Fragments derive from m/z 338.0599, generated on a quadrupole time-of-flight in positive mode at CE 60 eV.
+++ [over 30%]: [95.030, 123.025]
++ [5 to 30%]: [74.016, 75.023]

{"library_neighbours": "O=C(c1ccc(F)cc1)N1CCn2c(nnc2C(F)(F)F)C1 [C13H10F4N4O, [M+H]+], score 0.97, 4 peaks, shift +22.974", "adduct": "[M+H]+", "candidate_formulas": "C9H19Cl2FN3O3P (+0.3 ppm), C16H13ClFNO4 (+2.7 ppm), C17H11F4NS (-6.6 ppm); 97 CHNOPSFCl formulas within 10 ppm", "formula": "C16H13ClFNO4", "fragments": "123.025 C7H4FO+, 95.030 C6H4F+, 75.023 C6H3+", "smiles": "COC(=O)COc1ccc(NC(=O)c2ccccc2F)cc1Cl"}
